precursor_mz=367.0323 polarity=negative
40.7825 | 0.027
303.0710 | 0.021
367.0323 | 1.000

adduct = [M-H]-
formula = C16H14ClFN2O3S
smiles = C1c2ccc(NS(=O)(=O)c3cc(F)cc(Cl)c3)cc2CN1C(C)=O
instrument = Orbitrap ID-X
collision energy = 20% (normalized)
